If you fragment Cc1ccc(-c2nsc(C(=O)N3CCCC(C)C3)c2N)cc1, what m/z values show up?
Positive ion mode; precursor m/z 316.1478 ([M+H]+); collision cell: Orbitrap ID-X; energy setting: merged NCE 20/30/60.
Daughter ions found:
55.054:47[C4H7+] 71.990:383 83.086:23[C6H11+] 98.096:45[C6H12N+] 100.112:562[C6H14N+] 118.065:117 130.065:38 145.076:79 147.026:30 150.037:56 163.086:26 174.038:21[C10H8NS+] 217.043:999[C11H9N2OS+] 316.148:517[C17H22N3OS+]
